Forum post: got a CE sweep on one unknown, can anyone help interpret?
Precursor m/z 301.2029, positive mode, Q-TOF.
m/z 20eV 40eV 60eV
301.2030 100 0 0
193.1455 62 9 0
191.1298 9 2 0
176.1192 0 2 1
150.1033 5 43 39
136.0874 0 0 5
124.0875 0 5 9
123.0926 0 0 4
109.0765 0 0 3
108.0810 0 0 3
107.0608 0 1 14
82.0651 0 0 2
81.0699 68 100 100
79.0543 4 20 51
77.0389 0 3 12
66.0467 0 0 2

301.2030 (C17H25N4O+) is most intense at low collision energy but is overtaken by 81.0699 (C6H9+) at high collision energy.
Note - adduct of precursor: [M+H]+. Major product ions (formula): 193.1455 C10H17N4+; 150.1033 C8H12N3+; 107.0608 C6H7N2+; 81.0699 C6H9+; 79.0543 C6H7+; 77.0389 C6H5+. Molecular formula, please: C17H24N4O. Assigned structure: C1CC=CC1(C)C(=O)N1CCN(c2nc(C)cc(C)n2)CC1.
